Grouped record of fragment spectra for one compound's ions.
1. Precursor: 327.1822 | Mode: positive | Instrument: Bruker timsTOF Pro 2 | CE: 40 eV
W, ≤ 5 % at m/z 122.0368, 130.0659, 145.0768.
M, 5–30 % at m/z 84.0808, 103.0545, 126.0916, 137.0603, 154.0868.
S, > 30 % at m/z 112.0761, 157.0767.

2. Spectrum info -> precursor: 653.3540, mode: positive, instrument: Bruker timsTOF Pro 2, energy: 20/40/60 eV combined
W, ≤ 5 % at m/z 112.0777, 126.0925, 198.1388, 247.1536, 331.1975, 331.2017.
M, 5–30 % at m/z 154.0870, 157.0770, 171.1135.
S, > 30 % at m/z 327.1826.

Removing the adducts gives 326.1749 from 327.1822 as [M+H]+; 326.1734 from 653.3540 as [2M+H]+.
1. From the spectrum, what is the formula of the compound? C18H22N4O2
2. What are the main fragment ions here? from the [2M+H]+ precursor, 327.1826 C18H23N4O2+; 171.1135 C8H15N2O2+; 157.0770 C10H9N2+; 154.0870 C8H12NO2+
3. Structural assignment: [nH]1c(-c2ccccc2)cnc1CNC(=O)C1CCCN(C(C)=O)C1
4. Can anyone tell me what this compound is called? 1-acetyl-N-[(5-phenyl-1H-imidazol-2-yl)methyl]piperidine-3-carboxamide
